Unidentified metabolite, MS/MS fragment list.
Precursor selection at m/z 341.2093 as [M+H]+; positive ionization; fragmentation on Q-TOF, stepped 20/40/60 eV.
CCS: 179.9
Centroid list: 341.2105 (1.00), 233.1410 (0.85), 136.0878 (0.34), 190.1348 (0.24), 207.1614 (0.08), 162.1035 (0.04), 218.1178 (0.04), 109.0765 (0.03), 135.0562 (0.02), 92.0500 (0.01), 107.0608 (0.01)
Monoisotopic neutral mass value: 340.2012
Give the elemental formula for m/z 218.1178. C11H14N4O+
Product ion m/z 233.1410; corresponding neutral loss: C6H8N2
Anyone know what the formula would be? C18H24N6O
Unsaturation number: 10
Compound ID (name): 3-[1-(6-ethylpyrimidin-4-yl)piperidin-4-yl]-1-[(pyridin-4-yl)methyl]urea
Structural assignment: c1cc(CNC(=O)NC2CCN(c3cc(CC)ncn3)CC2)ccn1
